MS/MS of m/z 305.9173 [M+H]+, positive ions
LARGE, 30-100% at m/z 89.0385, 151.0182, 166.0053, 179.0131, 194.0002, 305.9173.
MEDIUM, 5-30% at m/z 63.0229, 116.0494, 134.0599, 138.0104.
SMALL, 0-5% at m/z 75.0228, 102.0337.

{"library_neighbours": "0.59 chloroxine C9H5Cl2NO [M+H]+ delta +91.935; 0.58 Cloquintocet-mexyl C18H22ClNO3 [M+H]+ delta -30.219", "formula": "C9H5ClINO", "smiles": "Oc1c(I)cc(Cl)c2cccnc12", "name": "clioquinol", "instrument": "Orbitrap ID-X, MSn scans merged into one pseudo-MS2", "collision_energy": "merged NCE 20/40/45/60"}
